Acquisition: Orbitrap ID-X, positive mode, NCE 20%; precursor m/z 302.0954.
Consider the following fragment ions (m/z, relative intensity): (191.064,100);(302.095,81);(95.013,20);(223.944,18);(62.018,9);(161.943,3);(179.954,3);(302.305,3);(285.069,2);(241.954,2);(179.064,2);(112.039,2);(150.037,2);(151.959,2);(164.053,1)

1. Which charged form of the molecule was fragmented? [M+H]+
2. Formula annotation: C15H15N3O2S
3. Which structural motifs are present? amide, furan, thiophene, pyrazole
4. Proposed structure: Cn1cc(-c2ccc(CCNC(=O)c3ccoc3)s2)cn1
